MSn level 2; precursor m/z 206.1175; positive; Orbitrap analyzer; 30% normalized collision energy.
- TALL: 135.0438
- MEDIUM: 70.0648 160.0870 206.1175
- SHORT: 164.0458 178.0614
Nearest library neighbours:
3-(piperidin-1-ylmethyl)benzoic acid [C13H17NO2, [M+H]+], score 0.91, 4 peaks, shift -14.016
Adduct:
[M+H]+
Candidate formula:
C12H15NO2
Q: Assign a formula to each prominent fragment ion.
135.0438 C8H7O2+; 70.0648 C4H8N+
Output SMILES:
O=C(O)c1cccc(CN2CCCC2)c1
